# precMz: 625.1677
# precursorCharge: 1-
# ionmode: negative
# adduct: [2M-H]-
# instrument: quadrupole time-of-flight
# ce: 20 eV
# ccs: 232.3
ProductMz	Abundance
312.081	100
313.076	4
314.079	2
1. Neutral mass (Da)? 313.0881
2. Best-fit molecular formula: C15H17ClFNO3
3. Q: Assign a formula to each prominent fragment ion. 312.081 C15H16ClFNO3-
